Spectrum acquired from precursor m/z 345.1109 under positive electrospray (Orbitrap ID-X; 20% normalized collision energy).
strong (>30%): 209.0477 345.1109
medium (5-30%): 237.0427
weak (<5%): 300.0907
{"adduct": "[M+H]+", "candidate_formulas": "C17H17ClN4O2 (-1.1 ppm), C8H19ClFN8O2P (-1.4 ppm), C11H18F2N2O8 (+1.5 ppm), C9H19Cl2FN8O (-1.9 ppm), C13H23F2O4PS (+3.9 ppm); 45 CHNOPSFCl formulas within 5 ppm", "formula": "C17H17ClN4O2", "groups": "amide; urea; benzene ring; pyridine; aryl chloride", "smiles": "N1(CC(=O)NCc2cccnc2)CCN(c2cccc(Cl)c2)C1=O"}
